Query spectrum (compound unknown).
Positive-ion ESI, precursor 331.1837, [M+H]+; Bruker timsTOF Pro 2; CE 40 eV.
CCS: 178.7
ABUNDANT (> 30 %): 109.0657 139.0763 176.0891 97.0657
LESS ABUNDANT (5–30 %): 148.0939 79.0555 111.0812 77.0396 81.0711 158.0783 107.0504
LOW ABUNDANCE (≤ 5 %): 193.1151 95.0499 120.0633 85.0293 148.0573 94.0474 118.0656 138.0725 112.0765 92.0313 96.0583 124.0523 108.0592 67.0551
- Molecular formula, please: C16H24F2N2O3
- Putative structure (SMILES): COCC(NC(=O)C1CCN(CC(F)F)CC1)c1ccc(C)o1
